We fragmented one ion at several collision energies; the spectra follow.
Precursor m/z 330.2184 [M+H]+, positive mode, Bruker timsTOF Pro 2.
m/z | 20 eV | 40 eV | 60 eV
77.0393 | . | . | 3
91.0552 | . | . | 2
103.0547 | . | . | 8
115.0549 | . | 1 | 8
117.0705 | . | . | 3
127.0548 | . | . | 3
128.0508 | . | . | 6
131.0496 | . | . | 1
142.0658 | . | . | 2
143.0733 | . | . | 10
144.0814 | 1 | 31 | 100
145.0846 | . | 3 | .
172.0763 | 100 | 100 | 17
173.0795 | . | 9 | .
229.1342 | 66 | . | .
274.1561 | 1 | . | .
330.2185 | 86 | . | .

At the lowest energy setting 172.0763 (C11H10NO+) is the base peak; at the highest, 144.0814 (C10H10N+) is.
fragments: 229.1342 C14H17N2O+; 172.0763 C11H10NO+; 144.0814 C10H10N+
formula: C19H27N3O2
smiles: CC(C(=O)NC(C)(C)C)N(C)Cc1cc2ccccc2n(C)c1=O
